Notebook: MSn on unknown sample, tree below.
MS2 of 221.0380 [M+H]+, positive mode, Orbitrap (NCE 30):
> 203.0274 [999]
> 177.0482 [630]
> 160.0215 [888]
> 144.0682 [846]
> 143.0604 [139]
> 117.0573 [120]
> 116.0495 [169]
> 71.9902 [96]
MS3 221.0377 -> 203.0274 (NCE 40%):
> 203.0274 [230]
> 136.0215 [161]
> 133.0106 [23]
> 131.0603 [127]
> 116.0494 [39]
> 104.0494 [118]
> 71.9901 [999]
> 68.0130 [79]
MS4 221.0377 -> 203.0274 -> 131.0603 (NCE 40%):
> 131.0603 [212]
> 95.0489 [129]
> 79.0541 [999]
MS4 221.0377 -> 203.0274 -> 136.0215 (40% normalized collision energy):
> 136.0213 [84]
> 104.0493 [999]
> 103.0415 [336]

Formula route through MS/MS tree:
C10H9N2O2S+ -(H2O)-> C10H7N2OS+
What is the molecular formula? C10H8N2O2S
Can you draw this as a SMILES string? Nc1c(-c2ccccc2)nsc1C(=O)O
